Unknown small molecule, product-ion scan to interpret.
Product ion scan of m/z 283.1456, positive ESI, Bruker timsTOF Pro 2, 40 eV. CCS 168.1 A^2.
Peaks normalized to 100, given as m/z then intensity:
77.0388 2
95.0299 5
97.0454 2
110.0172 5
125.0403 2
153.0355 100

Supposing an [M+H]+ ion, M works out to 283.1456 - 1.0073 = 282.1383 Da.
Even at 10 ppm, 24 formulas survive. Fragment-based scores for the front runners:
C14H19FN2O3 +1.3 ppm, 100%
C11H20F2N2O4 -2.8 ppm, 97%
C10H18N8S +2.9 ppm, 94%
C7H16F2N8O2 +6.7 ppm, 97%
The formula C14H19FN2O3 best accounts for the observed fragments, at +1.3 ppm and RDBE 6.
Interpretation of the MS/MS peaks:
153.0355 C8H6FO2+, loss of C6H14N2O
110.0172 C6H3FO+, loss of C8H17N2O2
95.0299 C6H4F+, loss of C8H16N2O3
Putative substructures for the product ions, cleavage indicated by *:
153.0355 *C(=O)c1ccc(OC)cc1F
110.0172 *Oc1ccc(*)c(F)c1
95.0299 *c1ccc(*)c(F)c1
ID: COc1ccc(C(=O)N2CCN(CCO)CC2)c(F)c1  FORMULA: C14H19FN2O3
